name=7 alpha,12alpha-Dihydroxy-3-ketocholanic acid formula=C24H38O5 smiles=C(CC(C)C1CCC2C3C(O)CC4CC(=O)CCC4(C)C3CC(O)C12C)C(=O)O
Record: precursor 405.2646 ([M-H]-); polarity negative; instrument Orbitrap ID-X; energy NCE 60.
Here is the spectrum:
289.2161 100
69.0341 41
405.2634 20
287.2004 18
343.2625 15
361.2727 15
271.2060 12
109.0654 10
291.2325 6
57.0341 6
341.2463 6
71.0498 4
359.2572 4
307.2054 4
269.1890 4
83.0498 4
309.2223 3
325.2538 3
273.2212 3
261.1855 3
